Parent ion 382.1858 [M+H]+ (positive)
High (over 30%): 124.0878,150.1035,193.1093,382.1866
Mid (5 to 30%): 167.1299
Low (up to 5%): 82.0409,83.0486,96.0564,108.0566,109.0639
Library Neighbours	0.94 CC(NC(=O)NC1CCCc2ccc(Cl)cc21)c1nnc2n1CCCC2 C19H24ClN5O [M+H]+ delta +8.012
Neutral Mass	381.1776
Formula	C18H22F3N5O
Precursor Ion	C18H23F3N5O+
Fragments	193.1093 C9H13N4O+
Rdbe	9
Smiles	CC(NC(=O)NCc1ccccc1CC(F)(F)F)c1nnc2n1CCCC2
Instrument	Bruker timsTOF Pro 2
Collision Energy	20/40/60 eV combined
Ccs	182.7
